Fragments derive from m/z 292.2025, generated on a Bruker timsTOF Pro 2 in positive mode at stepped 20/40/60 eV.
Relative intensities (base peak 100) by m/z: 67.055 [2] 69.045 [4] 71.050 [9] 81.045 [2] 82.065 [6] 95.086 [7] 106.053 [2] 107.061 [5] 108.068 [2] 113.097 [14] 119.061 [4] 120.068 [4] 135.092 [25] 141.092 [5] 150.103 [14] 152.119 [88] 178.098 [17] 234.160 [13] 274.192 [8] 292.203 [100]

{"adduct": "[M+H]+", "formula": "C16H25N3O2", "groups": "amide, piperidine, imidazole", "smiles": "CCC1OCCCC1C(=O)N1CCC(c2ncc[nH]2)CC1", "name": "1-(2-ethyloxane-3-carbonyl)-4-(1H-imidazol-2-yl)piperidine"}
